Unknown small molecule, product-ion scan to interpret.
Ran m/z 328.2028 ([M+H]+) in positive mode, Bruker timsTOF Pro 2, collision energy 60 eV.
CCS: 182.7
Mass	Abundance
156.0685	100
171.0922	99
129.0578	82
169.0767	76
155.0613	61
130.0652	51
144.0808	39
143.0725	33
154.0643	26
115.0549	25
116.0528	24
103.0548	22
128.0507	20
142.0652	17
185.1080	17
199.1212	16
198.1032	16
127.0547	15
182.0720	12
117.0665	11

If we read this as [M+H]+, the neutral should be 328.2028 - 1.0073 = 327.1955 Da.
Mass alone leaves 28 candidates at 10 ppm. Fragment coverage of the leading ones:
C10H27FN7O2P +2.2 ppm, 58%
C19H25N3O2 +2.6 ppm, 95%
C14H23F2N7 -8.5 ppm, 52%
C19H25N3O2 (+2.6 ppm, RDBE 9) gives the best fit to the product ions.
Fragment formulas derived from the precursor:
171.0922 C11H11N2+, loss of C8H15NO2
169.0767 C11H9N2+, loss of C8H17NO2
156.0685 C10H8N2+, loss of C9H18NO2
155.0613 C10H7N2+, loss of C9H19NO2
154.0643 C11H8N+, loss of C8H18N2O2
130.0652 C9H8N+, loss of C10H18N2O2
129.0578 C9H7N+, loss of C10H19N2O2
Fragmentation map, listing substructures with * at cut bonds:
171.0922 *c1cc(N(C)C)c2ccccc2n1
169.0767 *c1cc(N(C)C)c2ccccc2n1
130.0652 *c1cc(*)c2ccccc2n1
129.0578 *c1cc(*)c2ccccc2n1
Output: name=2-(3-ethyl-3-methylmorpholine-4-carbonyl)-N,N-dimethylquinolin-4-amine; formula=C19H25N3O2; smiles=CCC1(C)COCCN1C(=O)c1cc(N(C)C)c2ccccc2n1
